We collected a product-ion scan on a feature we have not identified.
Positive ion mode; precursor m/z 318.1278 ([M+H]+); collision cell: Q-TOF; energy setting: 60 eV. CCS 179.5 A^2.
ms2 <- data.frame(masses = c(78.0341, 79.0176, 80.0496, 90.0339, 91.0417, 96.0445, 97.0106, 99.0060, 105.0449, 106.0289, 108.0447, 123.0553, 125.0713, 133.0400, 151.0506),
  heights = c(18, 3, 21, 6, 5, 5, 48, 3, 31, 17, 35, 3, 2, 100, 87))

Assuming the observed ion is [M+H]+, M is 318.1278 - 1.0073 = 317.1205 Da.
Note: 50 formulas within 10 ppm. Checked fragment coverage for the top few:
C13H20FN3O3S -1.3 ppm, 99%
C16H19N3O2S +2.3 ppm, 99%
C13H17F2N3O4 +5.7 ppm, 87%
Candidate C16H19N3O2S preferred (+2.3 ppm, RDBE 9); candidates such as C13H20FN3O3S achieve the same coverage only with more heteroatom kinds.
Taking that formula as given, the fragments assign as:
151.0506 C7H7N2O2+, loss of C9H13NS
133.0400 C7H5N2O+, loss of C9H15NOS
108.0447 C6H6NO+, loss of C10H14N2OS
105.0449 C6H5N2+, loss of C10H15NO2S
97.0106 C5H5S+, loss of C11H15N3O2
Fragment-to-structure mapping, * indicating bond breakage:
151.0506 *Oc1ccc(CNC(*)=O)cn1
133.0400 *C(=O)NCc1ccc(*)nc1
105.0449 *NCc1ccc(*)nc1
97.0106 *Cc1ccsc1
So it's O=C(NCc1ccc(OCC2CC2)nc1)NCc1ccsc1, which fits C16H19N3O2S.
